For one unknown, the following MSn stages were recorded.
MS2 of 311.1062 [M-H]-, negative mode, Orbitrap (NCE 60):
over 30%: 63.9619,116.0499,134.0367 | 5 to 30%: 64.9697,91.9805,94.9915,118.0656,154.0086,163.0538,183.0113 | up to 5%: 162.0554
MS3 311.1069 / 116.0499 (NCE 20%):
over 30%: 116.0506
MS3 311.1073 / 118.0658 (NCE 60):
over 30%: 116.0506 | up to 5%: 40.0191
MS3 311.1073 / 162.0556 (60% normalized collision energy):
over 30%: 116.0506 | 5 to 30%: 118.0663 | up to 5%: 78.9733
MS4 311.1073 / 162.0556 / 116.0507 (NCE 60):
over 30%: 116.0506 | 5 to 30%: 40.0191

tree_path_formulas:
C14H19N2O4S-, minus C6H13NO4S gives C8H6N-
C14H19N2O4S-, minus C6H11NO4S gives C8H8N-
C14H19N2O4S-, minus C5H11NO2S gives C9H8NO2-, minus CH2O2 gives C8H6N-
1. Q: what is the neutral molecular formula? C14H20N2O4S
2. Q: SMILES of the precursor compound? O=C(O)c1cccc(CCNS(=O)(=O)N2CCCCC2)c1
